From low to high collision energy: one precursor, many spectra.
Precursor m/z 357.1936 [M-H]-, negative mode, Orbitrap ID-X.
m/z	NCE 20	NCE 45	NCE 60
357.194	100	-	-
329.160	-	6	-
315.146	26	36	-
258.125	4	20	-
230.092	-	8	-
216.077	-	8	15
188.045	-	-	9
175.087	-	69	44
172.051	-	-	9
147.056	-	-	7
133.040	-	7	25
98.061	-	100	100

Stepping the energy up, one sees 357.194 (C19H25N4O3-) lose its lead to 98.061 (C5H8NO-).
1. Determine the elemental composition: C19H26N4O3
2. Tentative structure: CC(CNC(=O)c1ccc2c(c1)NC(=O)CCN2C)N1CCCCC1=O
